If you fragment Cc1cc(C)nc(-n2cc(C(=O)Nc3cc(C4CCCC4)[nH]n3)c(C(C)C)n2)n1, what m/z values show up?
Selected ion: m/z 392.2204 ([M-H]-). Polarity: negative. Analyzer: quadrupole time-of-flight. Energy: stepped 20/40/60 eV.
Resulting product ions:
122.073 20 = C6H8N3-; 146.073 6 = C8H8N3-; 150.104 2 = C8H12N3-; 175.099 2 = C9H11N4-; 176.084 33 = C9H10N3O-; 215.130 11 = C12H15N4-; 241.109 3 = C13H13N4O-; 256.157 30 = C14H18N5-; 269.141 11 = C15H17N4O-; 392.221 100 = C21H26N7O-
CCS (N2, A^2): 216.3
